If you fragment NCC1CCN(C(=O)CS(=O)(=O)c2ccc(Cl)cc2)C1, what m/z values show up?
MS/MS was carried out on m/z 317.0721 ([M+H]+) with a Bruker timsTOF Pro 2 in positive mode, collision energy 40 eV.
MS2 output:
82.066 : 63 (C5H8N+) / 83.073 : 95 (C5H9N+) / 84.081 : 100 (C5H10N+) / 101.108 : 48 (C5H13N2+) / 111.000 : 39 (C6H4Cl+) / 112.076 : 38 (C6H10NO+) / 174.962 : 54 (C6H4ClO2S+) / 317.073 : 31 (C13H18ClN2O3S+)
